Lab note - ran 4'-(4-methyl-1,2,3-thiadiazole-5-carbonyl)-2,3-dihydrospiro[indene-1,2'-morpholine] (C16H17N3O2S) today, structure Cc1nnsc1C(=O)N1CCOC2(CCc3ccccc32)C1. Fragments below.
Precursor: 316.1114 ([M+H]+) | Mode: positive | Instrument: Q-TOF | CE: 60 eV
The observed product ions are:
(91.055 16) <C7H7+>
(103.055 3) <C8H7+>
(115.055 18) <C9H7+>
(117.071 30) <C9H9+>
(119.087 7) <C9H11+>
(127.055 40) <C10H7+>
(128.063 100) <C10H8+>
(129.070 78) <C10H9+>
(141.071 2) <C11H9+>
(144.082 2) <C10H10N+>
(145.066 3) <C10H9O+>
(152.063 4) <C12H8+>
(153.070 4) <C12H9+>
(165.070 9)
(167.086 2)
(184.035 4)
Ion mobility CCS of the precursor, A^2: 169.2
